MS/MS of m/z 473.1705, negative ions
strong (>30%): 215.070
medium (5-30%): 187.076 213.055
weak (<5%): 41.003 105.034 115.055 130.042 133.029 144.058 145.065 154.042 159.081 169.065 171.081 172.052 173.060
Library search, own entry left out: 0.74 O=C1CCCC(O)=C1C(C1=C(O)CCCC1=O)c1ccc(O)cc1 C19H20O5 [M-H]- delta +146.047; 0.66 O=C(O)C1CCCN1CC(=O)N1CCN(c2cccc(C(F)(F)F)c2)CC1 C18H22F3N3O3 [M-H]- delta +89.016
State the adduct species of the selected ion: [M-H]-
Formulas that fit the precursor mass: C22H35ClN2O3S2 (0.0 ppm), C20H23FN8O5 (+0.5 ppm), C27H26N2O6 (-2.8 ppm); 140 CHNOPSFCl formulas within 5 ppm
From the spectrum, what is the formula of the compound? C27H26N2O6
What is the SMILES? Cc1cc(OC(C)C(=O)NC(Cc2c[nH]c3ccccc23)C(=O)O)c2c3c(c(=O)oc2c1)CCC3
Title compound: EiM07-17202
Which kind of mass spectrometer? Orbitrap ID-X, MSn scans merged into one pseudo-MS2
CE: NCE 20/30/40/60 merged
